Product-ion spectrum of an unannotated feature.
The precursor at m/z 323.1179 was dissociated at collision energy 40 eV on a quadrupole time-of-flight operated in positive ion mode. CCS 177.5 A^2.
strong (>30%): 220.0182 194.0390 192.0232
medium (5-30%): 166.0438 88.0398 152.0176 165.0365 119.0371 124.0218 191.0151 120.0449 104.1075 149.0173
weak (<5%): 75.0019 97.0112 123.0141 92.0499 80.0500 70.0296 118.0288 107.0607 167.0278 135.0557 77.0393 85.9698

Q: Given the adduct [M+H]+, what is the neutral mass? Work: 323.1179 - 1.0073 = 322.1106 Da.
Entry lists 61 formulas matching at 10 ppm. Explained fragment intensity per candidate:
C8H17F3N4O6 +1.9 ppm, 74%
C14H18N4O3S +2.1 ppm, 90%
C11H16F2N4O5 +5.4 ppm, 82%
Fragment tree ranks C14H18N4O3S first (+2.1 ppm, RDBE 8).
Top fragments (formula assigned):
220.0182 C9H6N3O2S+, loss of C5H13NO
194.0390 C8H8N3OS+, loss of C6H11NO2
192.0232 C8H6N3OS+, loss of C6H13NO2
166.0438 C7H8N3S+, loss of C7H11NO3
88.0398 C3H6NO2+, loss of C11H13N3OS
Give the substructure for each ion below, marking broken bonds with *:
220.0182 *C(=O)Nc1nnc(C=Cc2ccco2)s1
194.0390 *Nc1nnc(C=Cc2ccco2)s1
192.0232 *Nc1nnc(C=Cc2ccco2)s1
88.0398 *C(=O)N(*)CCO
Pretty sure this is CC(C)N(CCO)C(=O)Nc1nnc(C=Cc2ccco2)s1 - formula checks out as C14H18N4O3S.
Spatial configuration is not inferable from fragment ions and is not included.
